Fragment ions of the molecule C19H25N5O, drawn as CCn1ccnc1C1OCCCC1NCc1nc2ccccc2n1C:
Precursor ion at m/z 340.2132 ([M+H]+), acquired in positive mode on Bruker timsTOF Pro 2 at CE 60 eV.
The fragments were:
81.045 (167)[C4H5N2+]  82.053 (254)[C4H6N2+]  92.050 (127)[C6H6N+]  95.061 (107)[C5H7N2+]  103.042 (60)[C7H5N+]  109.077 (420)[C6H9N2+]  110.084 (339)[C6H10N2+]  118.066 (59)[C8H8N+]  119.062 (58)[C7H7N2+]  121.077 (97)[C7H9N2+]  123.056 (57)[C6H7N2O+]  123.092 (133)[C7H11N2+]  128.050 (87)[C9H6N+]  133.077 (291)[C8H9N2+]  137.072 (134)[C7H9N2O+]  145.077 (999)[C9H9N2+]  149.108 (107)[C9H13N2+]  151.087 (217)[C8H11N2O+]  151.124 (82)[C9H15N2+]  179.119 (557)[C10H15N2O+]
